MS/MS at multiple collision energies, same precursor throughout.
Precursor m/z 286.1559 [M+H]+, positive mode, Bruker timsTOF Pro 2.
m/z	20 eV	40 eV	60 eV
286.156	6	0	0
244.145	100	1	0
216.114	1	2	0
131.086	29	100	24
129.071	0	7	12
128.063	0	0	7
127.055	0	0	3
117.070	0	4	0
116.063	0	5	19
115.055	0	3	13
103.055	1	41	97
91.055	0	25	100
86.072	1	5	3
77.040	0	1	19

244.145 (C14H18N3O+) rules the low-energy spectrum, and 91.055 (C7H7+) rules the high-energy one.
FRAGMENTS: 244.145 C14H18N3O+; 131.086 C10H11+; 129.071 C10H9+; 116.063 C9H8+; 115.055 C9H7+; 103.055 C8H7+; 91.055 C7H7+; 77.040 C6H5+
FORMULA: C16H19N3O2
SMILES: CC(=O)NCCc1noc(C2(c3ccccc3)CCC2)n1
NAME: N-{2-[5-(1-phenylcyclobutyl)-1,2,4-oxadiazol-3-yl]ethyl}acetamide
